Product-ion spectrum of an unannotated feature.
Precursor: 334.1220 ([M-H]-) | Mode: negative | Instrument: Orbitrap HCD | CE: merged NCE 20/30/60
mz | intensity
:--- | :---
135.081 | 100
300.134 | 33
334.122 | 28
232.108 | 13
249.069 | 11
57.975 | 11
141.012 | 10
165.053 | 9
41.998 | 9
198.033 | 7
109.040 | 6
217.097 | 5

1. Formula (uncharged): C16H21N3O3S
2. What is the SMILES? C(=S)(NNC(=O)COc1ccc(C(C)C)cc1)NC(=O)C1CC1
